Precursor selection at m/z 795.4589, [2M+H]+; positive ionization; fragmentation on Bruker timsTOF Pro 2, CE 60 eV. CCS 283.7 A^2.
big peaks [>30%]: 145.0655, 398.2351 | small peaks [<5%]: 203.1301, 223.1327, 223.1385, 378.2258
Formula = C22H28FN5O
Fragments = 398.2351 C22H29FN5O+
Groups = amide, benzene ring, pyrrolidine, pyrimidine
Smiles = CN(CC1CC(F)CN1c1ccnc(N(C)C)n1)C(=O)c1ccc2c(c1)CCC2
